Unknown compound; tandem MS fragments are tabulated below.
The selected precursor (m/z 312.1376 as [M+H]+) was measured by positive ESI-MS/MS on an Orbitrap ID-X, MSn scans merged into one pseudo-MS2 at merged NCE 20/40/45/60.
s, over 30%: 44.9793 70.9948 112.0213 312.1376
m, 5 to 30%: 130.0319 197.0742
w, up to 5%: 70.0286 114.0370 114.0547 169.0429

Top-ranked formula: C14H21N3O3S. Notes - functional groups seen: amide, tertiary amine, morpholine, thiazole. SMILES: N1(Cc2csc(C)n2)CCOC(C(=O)N2CCOCC2)C1.
